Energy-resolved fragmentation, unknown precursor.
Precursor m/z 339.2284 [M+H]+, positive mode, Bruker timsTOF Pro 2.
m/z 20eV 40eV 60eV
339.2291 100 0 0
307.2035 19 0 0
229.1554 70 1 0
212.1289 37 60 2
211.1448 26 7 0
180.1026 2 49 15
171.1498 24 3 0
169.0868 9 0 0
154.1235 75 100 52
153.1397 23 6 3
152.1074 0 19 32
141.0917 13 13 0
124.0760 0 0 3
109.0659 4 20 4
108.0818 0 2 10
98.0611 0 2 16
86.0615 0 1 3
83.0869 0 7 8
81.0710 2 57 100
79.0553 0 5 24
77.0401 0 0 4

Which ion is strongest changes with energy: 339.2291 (C18H31N2O4+) at the low end, 81.0710 (C6H9+) at the high end.
Q: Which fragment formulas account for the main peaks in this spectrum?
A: 307.2035 C17H27N2O3+, 229.1554 C11H21N2O3+, 212.1289 C11H18NO3+, 211.1448 C11H19N2O2+, 180.1026 C10H14NO2+, 171.1498 C9H19N2O+, 154.1235 C9H16NO+, 153.1397 C9H17N2+
Q: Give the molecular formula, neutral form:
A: C18H30N2O4
Q: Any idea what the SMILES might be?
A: COC(=O)C1CCC(C(=O)NCCNC(=O)CC2CCCC2)CC1
